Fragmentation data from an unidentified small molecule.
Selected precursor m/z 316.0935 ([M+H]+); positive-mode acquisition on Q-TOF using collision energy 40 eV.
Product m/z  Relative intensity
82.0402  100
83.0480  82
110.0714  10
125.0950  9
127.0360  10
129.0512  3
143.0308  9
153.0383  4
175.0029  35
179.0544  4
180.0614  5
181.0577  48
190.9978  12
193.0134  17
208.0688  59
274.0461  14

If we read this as [M+H]+, the neutral should be 316.0935 - 1.0073 = 315.0862 Da.
Note: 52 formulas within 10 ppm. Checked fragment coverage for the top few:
C13H15F2N3O2S +2.9 ppm, 100%
C9H14N7O4P +5.5 ppm, 100%
C8H16ClF2N7S +5.6 ppm, 99%
Fragment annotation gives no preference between C13H15F2N3O2S and C9H14N7O4P; C13H15F2N3O2S is the formula (+2.9 ppm, RDBE 7).
The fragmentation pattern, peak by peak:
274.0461 C10H10F2N3O2S+, loss of propene (C3H6)
193.0134 C7H7F2O2S+, loss of C6H9N3
190.9978 C7H5F2O2S+, loss of C6H11N3
175.0029 C7H5F2OS+, loss of C6H11N3O
129.0512 C7H7F2+, loss of C6H9N3O2S
127.0360 C7H5F2+, loss of C6H11N3O2S
110.0714 C5H8N3+, loss of C8H8F2O2S
82.0402 C3H4N3+, loss of C10H12F2O2S
Candidate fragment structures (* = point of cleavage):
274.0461 *n1ccc(NS(=O)(=O)c2cc(C)c(F)cc2F)n1
193.0134 *S(=O)(=O)c1cc(C)c(F)cc1F
190.9978 *S(=O)(=O)c1cc(C)c(F)cc1F
129.0512 *c1cc(C)c(F)cc1F
Result: 2,4-difluoro-5-methyl-N-[1-(propan-2-yl)-1H-pyrazol-3-yl]benzene-1-sulfonamide | C13H15F2N3O2S | Cc1cc(S(=O)(=O)Nc2ccn(C(C)C)n2)c(F)cc1F
